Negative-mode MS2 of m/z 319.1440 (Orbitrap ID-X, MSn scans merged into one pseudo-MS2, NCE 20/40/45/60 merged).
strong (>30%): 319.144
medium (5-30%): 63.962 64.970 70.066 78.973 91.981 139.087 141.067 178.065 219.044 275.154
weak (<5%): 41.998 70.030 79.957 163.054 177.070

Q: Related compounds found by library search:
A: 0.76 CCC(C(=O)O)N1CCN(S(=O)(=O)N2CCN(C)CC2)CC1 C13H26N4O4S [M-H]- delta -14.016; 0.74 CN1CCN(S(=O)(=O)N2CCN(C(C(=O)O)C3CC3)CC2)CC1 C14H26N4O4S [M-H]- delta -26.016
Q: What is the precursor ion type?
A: [M-H]-
Q: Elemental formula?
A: C12H24N4O4S
Q: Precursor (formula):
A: C12H23N4O4S-
Q: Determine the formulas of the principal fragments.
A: 275.154 C11H23N4O2S-, 139.087 C7H11N2O-, 91.981 CH2NO2S-, 64.970 HO2S-, 63.962 O2S-
Q: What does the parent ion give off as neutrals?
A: CO2 (carbon dioxide) to 275.154
Q: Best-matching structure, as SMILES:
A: CC(C(=O)O)N1CCN(S(=O)(=O)N2CCN(C)CC2)CC1
Q: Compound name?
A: 2-{4-[(4-methylpiperazin-1-yl)sulfonyl]piperazin-1-yl}propanoic acid
